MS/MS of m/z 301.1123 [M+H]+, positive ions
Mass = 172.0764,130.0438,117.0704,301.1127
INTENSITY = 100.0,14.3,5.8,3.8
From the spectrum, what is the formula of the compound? C15H16N4OS. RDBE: 10. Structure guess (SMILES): CCc1nnc(SC(C)c2ncc(-c3ccccc3)o2)[nH]1. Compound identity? 3-ethyl-5-{[1-(5-phenyl-1,3-oxazol-2-yl)ethyl]sulfanyl}-4H-1,2,4-triazole. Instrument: Bruker timsTOF Pro 2. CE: 20 eV. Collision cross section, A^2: 173.3.
